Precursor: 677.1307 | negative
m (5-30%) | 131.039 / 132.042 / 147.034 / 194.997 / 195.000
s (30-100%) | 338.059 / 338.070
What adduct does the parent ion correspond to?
[2M-H]-
Candidate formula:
C17H13N3O3S
Formula, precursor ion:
C34H25N6O6S2-
Groups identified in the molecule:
lactam; aniline nitrogen; sulfonamide; benzene ring; pyridine
Deduced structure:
O=C1Cc2cc(S(=O)(=O)Nc3cccc4cccnc34)ccc2N1
Which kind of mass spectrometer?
Bruker timsTOF Pro 2
Collision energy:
40 eV
CCS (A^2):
234.7
